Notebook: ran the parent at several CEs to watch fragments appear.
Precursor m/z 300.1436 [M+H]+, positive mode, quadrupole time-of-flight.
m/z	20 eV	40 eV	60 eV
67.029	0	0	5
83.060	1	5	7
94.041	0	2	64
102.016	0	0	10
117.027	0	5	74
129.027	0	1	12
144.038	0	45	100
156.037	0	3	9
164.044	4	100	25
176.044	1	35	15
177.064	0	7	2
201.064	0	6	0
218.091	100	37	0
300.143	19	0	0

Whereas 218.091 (C9H11F3N3+) is the most intense fragment under gentle conditions, 144.038 (C5H4F2N3+) prevails under harsh ones.
Question: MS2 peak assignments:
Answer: 218.091 C9H11F3N3+; 176.044 C6H5F3N3+; 164.044 C5H5F3N3+; 144.038 C5H4F2N3+; 129.027 C5H3F2N2+; 94.041 C4H4N3+
Question: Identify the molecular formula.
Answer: C13H16F3N5
Question: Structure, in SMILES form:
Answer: c1cc(C(F)(F)F)nc(NC(C)C(C)n2cc(C)cn2)n1
